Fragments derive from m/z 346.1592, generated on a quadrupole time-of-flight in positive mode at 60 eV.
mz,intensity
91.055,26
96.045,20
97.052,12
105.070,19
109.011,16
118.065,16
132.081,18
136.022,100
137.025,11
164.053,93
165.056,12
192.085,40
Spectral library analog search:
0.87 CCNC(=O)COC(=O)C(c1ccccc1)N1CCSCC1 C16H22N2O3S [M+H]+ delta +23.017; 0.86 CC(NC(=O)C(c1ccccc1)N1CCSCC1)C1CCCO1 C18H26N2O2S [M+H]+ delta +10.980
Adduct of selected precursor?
[M+H]+
Which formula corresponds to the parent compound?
C18H23N3O2S
Interpreted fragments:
192.085 C11H14NS+, 164.053 C9H10NS+, 132.081 C9H10N+, 96.045 C5H6NO+, 91.055 C7H7+
Give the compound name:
N-methyl-N-[(5-methyl-1,2-oxazol-3-yl)methyl]-2-phenyl-2-(thiomorpholin-4-yl)acetamide
Top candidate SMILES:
Cc1cc(CN(C)C(=O)C(c2ccccc2)N2CCSCC2)no1
